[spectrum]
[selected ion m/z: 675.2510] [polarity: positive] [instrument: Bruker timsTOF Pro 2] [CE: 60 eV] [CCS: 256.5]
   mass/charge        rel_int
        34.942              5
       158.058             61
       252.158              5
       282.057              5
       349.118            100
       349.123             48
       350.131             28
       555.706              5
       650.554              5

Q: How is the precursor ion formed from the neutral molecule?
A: [2M+Na]+
Q: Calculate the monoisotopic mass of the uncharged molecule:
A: 326.1300
Q: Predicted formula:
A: C15H22N2O4S
Q: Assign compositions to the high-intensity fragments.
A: 158.058 C8H9NNaO+
Q: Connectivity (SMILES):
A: COc1ccccc1N1CCN(C(=O)C(C)S(C)(=O)=O)CC1
